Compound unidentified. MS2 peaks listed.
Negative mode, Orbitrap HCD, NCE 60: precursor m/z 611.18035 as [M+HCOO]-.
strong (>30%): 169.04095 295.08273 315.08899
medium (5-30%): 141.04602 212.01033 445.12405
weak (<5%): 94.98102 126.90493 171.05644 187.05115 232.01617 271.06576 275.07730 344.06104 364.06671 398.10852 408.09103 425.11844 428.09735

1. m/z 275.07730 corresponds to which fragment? C13H12FN4S-
2. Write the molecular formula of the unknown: C27H25F3N8OS
3. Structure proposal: N#Cc1cc2cc(CN3CCC(Nc4ncnc5sc(CC(F)(F)F)cc45)CC3)c(O)cc2n1Cc1cn[nH]c1
